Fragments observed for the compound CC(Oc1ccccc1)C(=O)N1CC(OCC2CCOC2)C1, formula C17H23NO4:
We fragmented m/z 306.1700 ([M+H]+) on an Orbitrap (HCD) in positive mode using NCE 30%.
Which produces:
TALL (over 30%)	85.0649 / 121.0652
MEDIUM (5 to 30%)	56.0495 / 67.0543 / 83.0493 / 127.0757 / 184.1341 / 306.1714
